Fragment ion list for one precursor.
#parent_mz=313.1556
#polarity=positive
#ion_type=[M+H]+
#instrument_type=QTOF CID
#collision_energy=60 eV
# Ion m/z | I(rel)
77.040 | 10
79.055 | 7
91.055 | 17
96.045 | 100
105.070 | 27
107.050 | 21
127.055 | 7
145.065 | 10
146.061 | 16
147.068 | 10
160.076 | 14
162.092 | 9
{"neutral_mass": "312.1474", "precursor_ion": "C18H21N2O3+", "fragments": "107.050 C7H7O+, 105.070 C8H9+, 96.045 C5H6NO+", "diagnostic_ions": "91.055 = benzyl/tropylium; 77.040 = phenyl", "formula": "C18H20N2O3", "rdbe": "10", "groups": "amide; benzene ring; pyridine", "smiles": "C(=O)(C(C)Oc1cccnc1)N1Cc2ccccc2OCC1C"}
